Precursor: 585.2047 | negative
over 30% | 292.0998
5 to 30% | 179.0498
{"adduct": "[2M-H]-", "formula": "C15H16FNO4", "precursor_ion": "C30H31F2N2O8-", "smiles": "O=C(O)C1COCCN1C(=O)C1CC1c1ccc(F)cc1", "instrument": "Bruker timsTOF Pro 2", "collision_energy": "20 eV", "ccs": "226.3"}
